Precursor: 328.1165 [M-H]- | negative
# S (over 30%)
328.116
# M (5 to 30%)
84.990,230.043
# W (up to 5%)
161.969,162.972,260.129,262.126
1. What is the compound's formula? C16H18F3NO3
2. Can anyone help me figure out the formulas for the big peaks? 84.990 CF3O-
3. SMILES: O=C(NC1CCC12CCOCC2)c1cccc(OC(F)(F)F)c1
4. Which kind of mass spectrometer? Orbitrap ID-X
5. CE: NCE 20%
